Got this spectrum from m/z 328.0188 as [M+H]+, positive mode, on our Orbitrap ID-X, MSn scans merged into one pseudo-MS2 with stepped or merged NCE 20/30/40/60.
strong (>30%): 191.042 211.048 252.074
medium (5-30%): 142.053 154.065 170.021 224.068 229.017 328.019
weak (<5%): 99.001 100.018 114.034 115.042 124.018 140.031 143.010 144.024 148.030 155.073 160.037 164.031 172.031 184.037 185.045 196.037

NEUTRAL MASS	327.0112
FORMULA	C13H8F3N3S2
GROUPS	benzene ring; pyridine; trifluoromethyl
SMILES	Cc1nnc(Sc2ccnc3cc(C(F)(F)F)ccc23)s1
